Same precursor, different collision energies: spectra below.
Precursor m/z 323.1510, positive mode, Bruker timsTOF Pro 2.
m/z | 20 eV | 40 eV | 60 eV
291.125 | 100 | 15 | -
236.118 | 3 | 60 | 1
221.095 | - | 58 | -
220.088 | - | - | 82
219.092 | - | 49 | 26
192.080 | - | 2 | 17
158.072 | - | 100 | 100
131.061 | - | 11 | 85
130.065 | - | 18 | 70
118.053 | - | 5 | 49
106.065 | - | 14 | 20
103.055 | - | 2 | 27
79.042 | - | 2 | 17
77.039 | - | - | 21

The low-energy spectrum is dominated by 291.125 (C17H15N4O+), the high-energy spectrum by 158.072 (C9H8N3+).
Question: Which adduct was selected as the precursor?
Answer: [M+H]+
Question: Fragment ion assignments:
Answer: 291.125 C17H15N4O+; 158.072 C9H8N3+; 130.065 C9H8N+; 106.065 C7H8N+; 103.055 C8H7+; 79.042 C5H5N+; 77.039 C6H5+
Question: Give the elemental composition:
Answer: C18H18N4O2
Question: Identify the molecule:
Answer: methyl 2-methyl-5-({[3-(pyridin-3-yl)-1H-pyrazol-4-yl]methyl}amino)benzoate
Question: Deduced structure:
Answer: COC(=O)c1cc(NCc2c[nH]nc2-c2cccnc2)ccc1C
